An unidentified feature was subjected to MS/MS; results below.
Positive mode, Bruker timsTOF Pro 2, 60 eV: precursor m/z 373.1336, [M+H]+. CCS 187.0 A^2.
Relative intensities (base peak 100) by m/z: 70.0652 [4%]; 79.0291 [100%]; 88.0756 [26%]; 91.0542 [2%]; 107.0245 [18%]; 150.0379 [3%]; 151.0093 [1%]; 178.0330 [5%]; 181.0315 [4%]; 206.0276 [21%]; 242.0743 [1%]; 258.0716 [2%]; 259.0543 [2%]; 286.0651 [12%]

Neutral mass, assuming [M+H]+: 373.1336 - 1.0073 = 372.1263 Da.
formula_candidates=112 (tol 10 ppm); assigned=C18H20N4O3S; error=+1.9 ppm; rdbe=11
Here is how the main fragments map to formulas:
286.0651 C14H12N3O2S+, loss of morpholine (C4H9NO)
206.0276 C10H8NO2S+, loss of C8H13N3O
178.0330 C9H8NOS+, loss of C9H13N3O2
107.0245 C5H3N2O+, loss of C13H18N2O2S
88.0756 C4H10NO+, loss of C14H11N3O2S
79.0291 C4H3N2+, loss of C14H18N2O3S
70.0652 C4H8N+, loss of C14H13N3O3S
Fragments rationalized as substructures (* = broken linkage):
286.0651 *C(=O)c1c(NC(=O)c2cnccn2)sc2c1CCCC2
206.0276 *C(=O)Nc1sc2c(c1C(*)=O)CCCC2
107.0245 *C(=O)c1cnccn1
88.0756 *N1CCOCC1
Result: N-[3-(morpholine-4-carbonyl)-4,5,6,7-tetrahydro-1-benzothiophen-2-yl]pyrazine-2-carboxamide | C18H20N4O3S | O=C(Nc1sc2c(c1C(=O)N1CCOCC1)CCCC2)c1cnccn1
